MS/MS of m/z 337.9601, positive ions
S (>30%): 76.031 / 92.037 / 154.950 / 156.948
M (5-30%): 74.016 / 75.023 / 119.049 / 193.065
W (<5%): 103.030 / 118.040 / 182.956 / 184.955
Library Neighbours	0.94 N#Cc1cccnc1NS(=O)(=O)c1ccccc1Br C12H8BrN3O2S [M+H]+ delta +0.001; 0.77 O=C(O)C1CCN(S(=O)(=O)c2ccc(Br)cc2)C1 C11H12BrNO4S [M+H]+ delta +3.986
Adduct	[M+H]+
Neutral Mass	336.9521
Formula	C12H8BrN3O2S
Smiles	N#Cc1ccnc(NS(=O)(=O)c2ccccc2Br)c1
Instrument	Bruker timsTOF Pro 2
Collision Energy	60 eV
Ccs	163.1
